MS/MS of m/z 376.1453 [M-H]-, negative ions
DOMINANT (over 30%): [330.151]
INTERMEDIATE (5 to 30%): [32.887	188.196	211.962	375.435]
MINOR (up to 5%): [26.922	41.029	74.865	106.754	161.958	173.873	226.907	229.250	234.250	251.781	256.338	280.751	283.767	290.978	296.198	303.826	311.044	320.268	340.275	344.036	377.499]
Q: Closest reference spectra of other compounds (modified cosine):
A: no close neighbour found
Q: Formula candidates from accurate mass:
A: C17H23N5O3S (+1.1 ppm), C22H20FN3O2 (-3.7 ppm), C15H22F3N5OS (+7.6 ppm); 93 CHNOPSFCl formulas within 10 ppm
Q: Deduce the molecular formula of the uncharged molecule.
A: C17H23N5O3S
Q: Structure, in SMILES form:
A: O=C(NCCCn1cncn1)c1cccc(S(=O)(=O)N2CCCCC2)c1
Q: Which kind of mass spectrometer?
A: Bruker timsTOF Pro 2
Q: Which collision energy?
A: stepped 20/40/60 eV
Q: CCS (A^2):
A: 196.6
